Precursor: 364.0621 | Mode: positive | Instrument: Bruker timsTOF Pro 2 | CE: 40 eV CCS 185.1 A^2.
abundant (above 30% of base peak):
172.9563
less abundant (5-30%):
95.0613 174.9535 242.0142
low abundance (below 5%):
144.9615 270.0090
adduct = [M+H]+
neutral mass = 363.0541
formula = C17H15Cl2N3O2
fragments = 242.0142 C11H10Cl2NO+; 172.9563 C7H3Cl2O+; 95.0613 C5H7N2+
smiles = O=C(Nc1ccncc1)C1CCCN1C(=O)c1cc(Cl)ccc1Cl
